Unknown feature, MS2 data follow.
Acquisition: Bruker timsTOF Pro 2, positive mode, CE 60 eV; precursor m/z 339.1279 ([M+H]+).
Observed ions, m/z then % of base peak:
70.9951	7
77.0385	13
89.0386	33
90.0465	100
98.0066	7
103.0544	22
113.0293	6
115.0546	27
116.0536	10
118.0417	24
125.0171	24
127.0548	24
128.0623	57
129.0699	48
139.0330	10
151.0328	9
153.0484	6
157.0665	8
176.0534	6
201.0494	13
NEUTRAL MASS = 338.1201
PRECURSOR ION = C18H19N4OS+
FRAGMENTS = 201.0494 C11H9N2S+, 125.0171 C5H5N2S+, 103.0544 C8H7+, 90.0465 C7H6+, 89.0386 C7H5+
DIAGNOSTIC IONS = 77.0385 = phenyl
FORMULA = C18H18N4OS
RDBE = 12
GROUPS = amide; benzene ring; imidazole; thiazole
SMILES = Cc1csc(N(C(=O)c2ccc(Cn3ccnc3)cc2)C2CC2)n1
